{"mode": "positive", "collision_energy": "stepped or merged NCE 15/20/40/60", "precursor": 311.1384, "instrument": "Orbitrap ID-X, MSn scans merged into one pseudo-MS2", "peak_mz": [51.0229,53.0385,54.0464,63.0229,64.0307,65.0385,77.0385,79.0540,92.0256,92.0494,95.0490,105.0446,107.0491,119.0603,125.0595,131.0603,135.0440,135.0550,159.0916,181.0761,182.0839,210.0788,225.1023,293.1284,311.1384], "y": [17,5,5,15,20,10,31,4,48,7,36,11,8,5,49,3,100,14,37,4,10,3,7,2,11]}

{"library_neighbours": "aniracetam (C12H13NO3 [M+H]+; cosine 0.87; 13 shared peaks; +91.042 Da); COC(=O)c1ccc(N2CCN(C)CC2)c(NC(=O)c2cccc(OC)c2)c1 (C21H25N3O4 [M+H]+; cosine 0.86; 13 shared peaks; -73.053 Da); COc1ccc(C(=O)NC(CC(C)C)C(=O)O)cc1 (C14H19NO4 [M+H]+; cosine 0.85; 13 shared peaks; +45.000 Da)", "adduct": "[M+H]+", "candidate_formulas": "C10H22N4O5S (+0.1 ppm), C10H19F5N2O3 (-1.5 ppm), C18H18N2O3 (-2.0 ppm), C13H18F4N2O2 (+2.2 ppm), C18H21ClF2 (+3.7 ppm); 21 CHNOPSFCl formulas within 5 ppm", "formula": "C18H18N2O3", "fragments": "159.0916 C10H11N2+; 135.0440 C8H7O2+; 95.0490 C6H7O+; 92.0256 C6H4O+; 77.0385 C6H5+; 64.0307 C5H4+; 63.0229 C5H3+; 51.0229 C4H3+", "rdbe": "11", "smiles": "O(C)c1cccc(C(=O)N2CC(C)C(=O)Nc3ccccc32)c1"}
